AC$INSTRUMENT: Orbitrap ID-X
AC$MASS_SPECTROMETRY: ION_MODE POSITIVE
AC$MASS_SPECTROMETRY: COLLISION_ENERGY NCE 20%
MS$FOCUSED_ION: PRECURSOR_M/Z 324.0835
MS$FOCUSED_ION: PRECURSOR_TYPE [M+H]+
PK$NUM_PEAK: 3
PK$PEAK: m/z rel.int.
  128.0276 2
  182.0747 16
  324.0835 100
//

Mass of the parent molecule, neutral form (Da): 323.0762. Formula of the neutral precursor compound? C14H17N3O2S2. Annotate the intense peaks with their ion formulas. 182.0747 C8H12N3S+. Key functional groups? sulfone, benzene ring, piperidine. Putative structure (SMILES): Cc1nsc(N2CCC(S(=O)(=O)c3ccccc3)CC2)n1.
